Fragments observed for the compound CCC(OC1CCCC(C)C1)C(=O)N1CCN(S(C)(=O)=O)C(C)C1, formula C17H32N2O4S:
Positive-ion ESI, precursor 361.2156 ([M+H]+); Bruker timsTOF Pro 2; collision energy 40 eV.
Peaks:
85.076 245, 97.102 72 "C7H13+", 100.100 96 "C5H12N2+", 101.108 236 "C5H13N2+", 122.028 54 "C3H8NO2S+", 179.086 1000, 181.082 60, 205.065 61
Collision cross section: 187.0
